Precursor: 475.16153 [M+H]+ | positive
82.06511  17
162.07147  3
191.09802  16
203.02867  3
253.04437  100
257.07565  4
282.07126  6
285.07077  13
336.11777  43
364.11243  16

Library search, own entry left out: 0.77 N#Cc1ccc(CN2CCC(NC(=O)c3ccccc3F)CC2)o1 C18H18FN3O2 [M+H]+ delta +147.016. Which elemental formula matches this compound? C23H24F2N4O3S. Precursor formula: C23H25F2N4O3S+. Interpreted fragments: 336.11777 C16H19FN3O2S+; 253.04437 C11H10FN2O2S+; 82.06511 C5H8N+. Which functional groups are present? amide; sulfonamide; benzene ring; piperidine; pyrazole; aryl fluoride. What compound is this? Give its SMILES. Cc1nn(-c2ccc(F)cc2)c(C)c1S(=O)(=O)N1CCC(C(=O)Nc2ccccc2F)CC1. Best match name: N-(2-fluorophenyl)-1-{[1-(4-fluorophenyl)-3,5-dimethyl-1H-pyrazol-4-yl]sulfonyl}piperidine-4-carboxamide. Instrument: Orbitrap ID-X. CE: 30% (normalized).
